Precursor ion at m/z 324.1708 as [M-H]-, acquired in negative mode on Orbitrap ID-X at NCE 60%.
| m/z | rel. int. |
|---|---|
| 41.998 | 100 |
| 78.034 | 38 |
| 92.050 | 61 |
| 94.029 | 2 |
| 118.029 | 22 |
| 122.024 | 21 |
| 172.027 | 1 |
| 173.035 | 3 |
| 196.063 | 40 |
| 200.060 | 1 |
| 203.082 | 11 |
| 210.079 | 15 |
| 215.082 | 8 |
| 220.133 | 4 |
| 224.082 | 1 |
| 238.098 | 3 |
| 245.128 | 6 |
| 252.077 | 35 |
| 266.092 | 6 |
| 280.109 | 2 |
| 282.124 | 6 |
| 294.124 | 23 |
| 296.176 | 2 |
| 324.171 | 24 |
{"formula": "C19H23N3O2", "smiles": "C(C)CN(CCC)C(=O)c1ccc(NC(=O)c2ccncc2)cc1"}
